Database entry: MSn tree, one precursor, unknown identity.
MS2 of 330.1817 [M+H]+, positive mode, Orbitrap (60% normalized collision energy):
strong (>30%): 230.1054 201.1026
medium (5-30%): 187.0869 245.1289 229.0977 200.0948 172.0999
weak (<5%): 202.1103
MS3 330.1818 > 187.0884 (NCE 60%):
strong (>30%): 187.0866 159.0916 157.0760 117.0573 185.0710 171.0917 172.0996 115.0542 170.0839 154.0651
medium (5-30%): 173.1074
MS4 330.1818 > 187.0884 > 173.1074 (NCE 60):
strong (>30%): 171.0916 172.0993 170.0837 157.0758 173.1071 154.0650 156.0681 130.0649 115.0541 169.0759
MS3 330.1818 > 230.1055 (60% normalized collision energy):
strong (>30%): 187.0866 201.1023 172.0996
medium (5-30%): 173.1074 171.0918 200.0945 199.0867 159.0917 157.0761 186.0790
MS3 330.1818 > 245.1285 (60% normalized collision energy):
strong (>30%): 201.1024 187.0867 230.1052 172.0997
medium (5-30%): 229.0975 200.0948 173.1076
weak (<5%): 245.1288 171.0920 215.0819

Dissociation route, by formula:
C18H24N3O3+ -(C5H10NO)-> C13H14N2O2+
C18H24N3O3+ -(C4H7NO)-> C14H17N2O2+
Formula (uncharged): C18H23N3O3. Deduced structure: COc1cc(OC)c2nc(C)c3c(c2c1)CN(C(=O)NC(C)C)C3. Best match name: N-isopropyl-6,8-dimethoxy-4-methyl-1,3-dihydro-2H-pyrrolo[3,4-c]quinoline-2-carboxamide.
